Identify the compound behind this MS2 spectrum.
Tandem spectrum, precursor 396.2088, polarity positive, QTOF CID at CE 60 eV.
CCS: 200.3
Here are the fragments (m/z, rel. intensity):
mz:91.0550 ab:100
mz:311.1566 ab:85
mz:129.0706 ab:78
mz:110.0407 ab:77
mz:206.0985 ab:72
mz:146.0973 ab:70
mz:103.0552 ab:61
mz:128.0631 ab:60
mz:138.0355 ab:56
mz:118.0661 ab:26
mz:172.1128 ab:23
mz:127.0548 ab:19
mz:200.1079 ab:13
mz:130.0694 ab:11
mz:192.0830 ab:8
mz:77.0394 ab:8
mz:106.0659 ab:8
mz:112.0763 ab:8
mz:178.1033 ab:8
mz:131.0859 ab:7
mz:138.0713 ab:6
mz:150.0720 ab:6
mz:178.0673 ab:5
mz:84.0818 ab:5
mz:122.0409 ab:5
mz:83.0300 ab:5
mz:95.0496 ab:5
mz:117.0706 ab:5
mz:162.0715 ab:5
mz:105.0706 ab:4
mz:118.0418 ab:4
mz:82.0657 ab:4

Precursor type [M+H]+; M(neutral) = 396.2088 - 1.0073 = 395.2015 Da.
A 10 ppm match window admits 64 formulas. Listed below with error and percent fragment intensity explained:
C20H27F2N3O3 -1.3 ppm, 89%
C23H26FN3O2 +1.6 ppm, 99%
C21H31FNO3P -2.6 ppm, 89%
C16H23F2N9O +5.5 ppm, 99%
Tie-break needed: C23H26FN3O2 = C16H23F2N9O on fragment coverage. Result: C23H26FN3O2 (+1.6 ppm, RDBE 12).
Annotated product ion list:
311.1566 C19H20FN2O+, loss of C4H7NO
206.0985 C12H13FNO+, loss of C11H14N2O
192.0830 C11H11FNO+, loss of C12H16N2O
178.1033 C11H13FN+, loss of C12H14N2O2
138.0713 C8H9FN+, loss of C15H18N2O2
138.0355 C7H5FNO+, loss of C16H22N2O
131.0859 C10H11+, loss of C13H16FN3O2
112.0763 C6H10NO+, loss of C17H17FN2O
110.0407 C6H5FN+, loss of C17H22N2O2
Note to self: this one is O=C(Nc1ccc(F)cc1)C1CCN(C(C(=O)NC2CC2)c2ccccc2)CC1, C23H26FN3O2.
